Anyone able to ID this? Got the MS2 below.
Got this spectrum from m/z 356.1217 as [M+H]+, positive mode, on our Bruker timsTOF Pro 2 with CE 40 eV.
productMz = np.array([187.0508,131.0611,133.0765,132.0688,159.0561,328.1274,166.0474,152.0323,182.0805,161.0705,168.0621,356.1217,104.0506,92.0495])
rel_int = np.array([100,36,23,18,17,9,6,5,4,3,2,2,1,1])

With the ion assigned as [M+H]+, the free molecule has mass 356.1217 - 1.0073 = 355.1144.
87 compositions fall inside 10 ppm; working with C16H16F3N3O3 (+0.1 ppm; RDBE 9).
Main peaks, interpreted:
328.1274 C15H17F3N3O2+, loss of carbon monoxide (CO)
166.0474 C6H7F3NO+, loss of C10H10N2O2
152.0323 C5H5F3NO+, loss of C11H12N2O2
133.0765 C8H9N2+, loss of C8H8F3NO3
Fragment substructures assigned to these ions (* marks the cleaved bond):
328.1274 *CN(C(=O)Cn1c(=O)cnc2ccccc21)C(C(*)C)C(F)(F)F
166.0474 *N1CCOC(C)C1C(F)(F)F
152.0323 *C1OCCN(*)C1C(F)(F)F
Candidate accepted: CC1OCCN(C(=O)Cn2c(=O)cnc3ccccc32)C1C(F)(F)F, C16H16F3N3O3.
